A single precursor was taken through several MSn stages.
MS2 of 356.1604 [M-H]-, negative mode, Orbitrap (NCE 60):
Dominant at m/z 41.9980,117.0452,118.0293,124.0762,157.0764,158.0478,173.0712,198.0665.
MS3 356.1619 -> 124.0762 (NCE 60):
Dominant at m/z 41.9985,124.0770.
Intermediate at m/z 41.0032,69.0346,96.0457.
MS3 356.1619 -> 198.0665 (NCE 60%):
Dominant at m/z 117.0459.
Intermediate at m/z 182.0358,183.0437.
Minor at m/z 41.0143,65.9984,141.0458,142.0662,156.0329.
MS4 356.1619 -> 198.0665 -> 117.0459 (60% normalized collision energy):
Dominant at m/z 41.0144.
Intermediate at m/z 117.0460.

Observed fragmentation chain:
C19H22N3O4- -(C12H12N2O3)-> C7H10NO-
C19H22N3O4- -(C8H14O3)-> C11H8N3O-
1. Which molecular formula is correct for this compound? C19H23N3O4
2. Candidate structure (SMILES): COc1ccccc1-c1nn(C)cc1C(=O)NC1CCC(C(=O)O)CC1
